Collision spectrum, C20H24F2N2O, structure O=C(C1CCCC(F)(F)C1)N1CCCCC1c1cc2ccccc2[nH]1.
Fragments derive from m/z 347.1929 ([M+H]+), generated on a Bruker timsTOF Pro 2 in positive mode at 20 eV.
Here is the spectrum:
| Mass | Relative | label |
| :-: | :-: | :-: |
| 184.1125 | 1000 | C13H14N+ |
| 230.1354 | 929 | C12H18F2NO+ |
| 84.0808 | 741 | C5H10N+ |
| 347.1929 | 452 | C20H25F2N2O+ |
| 216.1202 | 276 | C11H16F2NO+ |
| 70.0651 | 232 | C4H8N+ |
| 327.1883 | 34 | C20H24FN2O+ |
| 199.1233 | 26 | C13H15N2+ |
CCS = 180.4
